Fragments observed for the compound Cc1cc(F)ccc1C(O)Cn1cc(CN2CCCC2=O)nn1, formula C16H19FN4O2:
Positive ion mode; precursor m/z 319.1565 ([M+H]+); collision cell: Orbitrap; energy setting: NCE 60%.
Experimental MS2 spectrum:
69.0332 47 C4H5O+
86.0598 100 C4H8NO+
105.0697 39 C8H9+
109.0446 42 C7H6F+
111.0602 68 C7H8F+
111.0915 30
115.0541 32 C9H7+
135.0604 30 C9H8F+
